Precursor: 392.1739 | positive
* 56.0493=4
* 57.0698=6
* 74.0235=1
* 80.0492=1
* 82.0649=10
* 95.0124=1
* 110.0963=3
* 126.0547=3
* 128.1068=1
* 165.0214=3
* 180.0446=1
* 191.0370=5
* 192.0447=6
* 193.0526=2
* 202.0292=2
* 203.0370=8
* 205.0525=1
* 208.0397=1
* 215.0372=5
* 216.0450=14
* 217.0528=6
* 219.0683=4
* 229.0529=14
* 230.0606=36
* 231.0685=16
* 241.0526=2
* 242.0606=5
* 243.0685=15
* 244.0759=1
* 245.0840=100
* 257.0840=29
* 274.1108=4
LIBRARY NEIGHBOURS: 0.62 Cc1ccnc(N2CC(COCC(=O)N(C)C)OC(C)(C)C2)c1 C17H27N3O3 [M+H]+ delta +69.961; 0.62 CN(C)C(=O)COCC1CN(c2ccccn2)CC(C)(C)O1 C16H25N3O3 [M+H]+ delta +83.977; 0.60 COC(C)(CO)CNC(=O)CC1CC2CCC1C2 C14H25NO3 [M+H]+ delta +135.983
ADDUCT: [M+H]+
FORMULA: C20H26ClN3O3
FRAGMENTS: 257.0840 C15H14ClN2+, 245.0840 C14H14ClN2+, 231.0685 C13H12ClN2+
SMILES: C1CN(C(=O)OC(C)(C)C)CCC1C(C)(O)c1ccc2cnc(Cl)cc2n1
INSTRUMENT: Orbitrap ID-X
COLLISION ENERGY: 60% (normalized)
